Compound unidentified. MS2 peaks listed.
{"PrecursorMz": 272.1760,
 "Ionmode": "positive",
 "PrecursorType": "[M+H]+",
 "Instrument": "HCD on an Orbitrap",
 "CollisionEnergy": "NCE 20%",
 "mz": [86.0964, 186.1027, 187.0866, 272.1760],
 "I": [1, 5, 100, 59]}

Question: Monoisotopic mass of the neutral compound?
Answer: 271.1685
Question: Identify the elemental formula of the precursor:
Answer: C16H22N3O+
Question: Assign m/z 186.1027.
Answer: C11H12N3+
Question: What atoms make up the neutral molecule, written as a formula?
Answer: C16H21N3O
Question: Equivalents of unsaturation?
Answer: 8
Question: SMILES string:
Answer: O=C(CCCc1nc2ccccc2[nH]1)NC1CCCC1
